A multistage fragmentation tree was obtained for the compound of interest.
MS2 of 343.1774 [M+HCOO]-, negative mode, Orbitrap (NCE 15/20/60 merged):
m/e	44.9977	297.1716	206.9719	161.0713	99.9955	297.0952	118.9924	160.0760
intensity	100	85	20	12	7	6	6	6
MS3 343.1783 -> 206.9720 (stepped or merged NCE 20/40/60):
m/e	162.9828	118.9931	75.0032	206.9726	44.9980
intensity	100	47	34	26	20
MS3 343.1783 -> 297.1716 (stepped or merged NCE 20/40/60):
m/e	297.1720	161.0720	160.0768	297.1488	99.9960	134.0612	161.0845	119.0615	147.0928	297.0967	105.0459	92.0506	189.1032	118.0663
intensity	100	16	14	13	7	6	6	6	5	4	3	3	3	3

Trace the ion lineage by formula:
C18H23N4O3- -(CH2O2)-> C17H21N4O-
Q: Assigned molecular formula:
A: C17H22N4O
Q: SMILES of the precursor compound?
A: CC(=O)Nc1cccc(C(C)NCc2cnc3n2CCC3)c1
